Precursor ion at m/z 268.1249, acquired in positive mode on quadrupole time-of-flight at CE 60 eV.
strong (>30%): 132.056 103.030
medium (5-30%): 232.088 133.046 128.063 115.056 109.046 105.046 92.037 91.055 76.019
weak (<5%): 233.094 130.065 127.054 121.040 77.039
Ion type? [M+H]+. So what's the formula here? C16H14FN3. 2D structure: Cc1cc(F)cc2c1CN(c1ccc(C#N)cn1)CC2. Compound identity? 6-(6-fluoro-8-methyl-1,2,3,4-tetrahydroisoquinolin-2-yl)pyridine-3-carbonitrile.
